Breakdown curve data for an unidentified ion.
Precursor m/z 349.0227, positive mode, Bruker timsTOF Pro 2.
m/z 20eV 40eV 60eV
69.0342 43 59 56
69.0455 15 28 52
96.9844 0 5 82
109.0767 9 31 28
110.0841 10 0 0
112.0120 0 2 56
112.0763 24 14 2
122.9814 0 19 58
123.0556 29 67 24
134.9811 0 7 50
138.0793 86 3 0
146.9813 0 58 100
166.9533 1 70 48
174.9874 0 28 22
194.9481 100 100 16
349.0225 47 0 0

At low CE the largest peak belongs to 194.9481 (C6H2ClF2OS+); by high CE, 146.9813 (C6H2ClF2+) is largest.
adduct: [M+H]+
fragments: 194.9481 C6H2ClF2OS+, 166.9533 C5H2ClF2S+, 146.9813 C6H2ClF2+, 138.0793 C7H10N2O+, 123.0556 C6H7N2O+, 112.0120 C6H2F2+, 110.0841 C6H10N2+, 69.0455 C3H5N2+
formula: C13H11ClF2N2O3S
name: 6-chloro-N-(5-cyclopropyl-3-methyl-1,2-oxazol-4-yl)-2,3-difluorobenzene-1-sulfonamide
smiles: c1(C)noc(C2CC2)c1NS(=O)(=O)c1c(Cl)ccc(F)c1F
